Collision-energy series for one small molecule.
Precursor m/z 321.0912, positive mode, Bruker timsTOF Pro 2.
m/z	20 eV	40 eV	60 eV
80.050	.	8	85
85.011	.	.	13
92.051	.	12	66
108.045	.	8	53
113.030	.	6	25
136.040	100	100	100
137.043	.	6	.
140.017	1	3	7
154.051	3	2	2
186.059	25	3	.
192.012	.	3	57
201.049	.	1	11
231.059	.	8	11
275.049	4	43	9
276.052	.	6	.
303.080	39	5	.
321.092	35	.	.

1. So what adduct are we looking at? [M+H]+
2. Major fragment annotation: 303.080 C15H15N2O3S+; 275.049 C13H11N2O3S+; 231.059 C12H11N2OS+; 201.049 C11H9N2S+; 192.012 C9H6NO2S+; 186.059 C8H12NO2S+; 136.040 C7H6NO2+; 113.030 C5H7NS+
3. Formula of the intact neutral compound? C15H16N2O4S
4. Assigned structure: CCOC(=O)c1sc(NC(=O)c2c[nH]c(C)cc2=O)cc1C
